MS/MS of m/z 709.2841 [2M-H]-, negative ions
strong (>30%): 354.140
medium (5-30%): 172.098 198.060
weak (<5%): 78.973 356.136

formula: C17H25NO5S
precursor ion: C34H49N2O10S2-
groups: carboxylic acid, sulfonamide, benzene ring
smiles: Cc1ccc(CS(=O)(=O)NCC(C(=O)O)C2CCOCC2)cc1C
instrument: Bruker timsTOF Pro 2
collision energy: stepped 20/40/60 eV
ccs: 253.2
